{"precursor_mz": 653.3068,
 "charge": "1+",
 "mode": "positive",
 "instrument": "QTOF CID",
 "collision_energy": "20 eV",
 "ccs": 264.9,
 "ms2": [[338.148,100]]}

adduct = [2M+Na]+
formula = C17H21N3O3
